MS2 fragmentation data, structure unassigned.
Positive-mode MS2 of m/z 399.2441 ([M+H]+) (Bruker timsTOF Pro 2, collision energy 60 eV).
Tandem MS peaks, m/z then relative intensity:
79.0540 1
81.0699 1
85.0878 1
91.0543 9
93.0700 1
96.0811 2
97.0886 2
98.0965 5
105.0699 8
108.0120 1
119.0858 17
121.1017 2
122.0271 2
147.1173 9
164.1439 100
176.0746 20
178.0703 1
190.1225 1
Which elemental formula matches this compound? C19H34N4O3S
Key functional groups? primary amine, sulfonamide, urea, piperidine
Structure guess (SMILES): C1CN(S(C)(=O)=O)CCC1CNC(=O)NCC1(N)C2CC3CC(C2)CC1C3
